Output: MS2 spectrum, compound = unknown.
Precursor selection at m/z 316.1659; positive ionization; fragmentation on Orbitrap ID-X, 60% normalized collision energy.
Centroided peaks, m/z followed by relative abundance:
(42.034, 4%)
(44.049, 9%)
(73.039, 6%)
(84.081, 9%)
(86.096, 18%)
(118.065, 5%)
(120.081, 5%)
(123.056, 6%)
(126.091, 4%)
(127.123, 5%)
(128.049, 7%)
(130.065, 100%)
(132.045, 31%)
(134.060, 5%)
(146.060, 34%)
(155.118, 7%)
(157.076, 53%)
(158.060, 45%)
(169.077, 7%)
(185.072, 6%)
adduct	[M+H]+
formula	C17H21N3O3
smiles	N1C(=O)C2CC3(O)c4ccccc4NC3N2C(=O)C1CC(C)C
